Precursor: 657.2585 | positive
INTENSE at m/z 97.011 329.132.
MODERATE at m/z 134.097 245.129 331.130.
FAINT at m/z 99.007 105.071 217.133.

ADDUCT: [2M+H]+
FORMULA: C18H20N2O2S
RDBE: 10
NAME: (2R)-5-oxo-N-(2-phenylethyl)-N-[(thiophen-2-yl)methyl]pyrrolidine-2-carboxamide
SMILES: O=C1CCC(C(=O)N(CCc2ccccc2)Cc2cccs2)N1
INSTRUMENT: Bruker timsTOF Pro 2
COLLISION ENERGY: 20/40/60 eV combined
CCS: 245.7
